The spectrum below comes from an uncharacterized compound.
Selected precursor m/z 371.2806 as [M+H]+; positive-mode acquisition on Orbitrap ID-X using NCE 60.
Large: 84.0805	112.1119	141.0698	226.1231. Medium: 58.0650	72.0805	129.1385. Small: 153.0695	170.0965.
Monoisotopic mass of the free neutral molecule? 370.2733. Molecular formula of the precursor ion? C22H35N4O+. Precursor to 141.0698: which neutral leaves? C11H26N4O. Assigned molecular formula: C22H34N4O. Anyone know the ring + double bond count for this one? 8. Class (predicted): Benzenoids / Naphthalenes. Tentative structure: NCCCNCCCCNCCCNC(=O)Cc1cccc2ccccc12. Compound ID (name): Naspm.
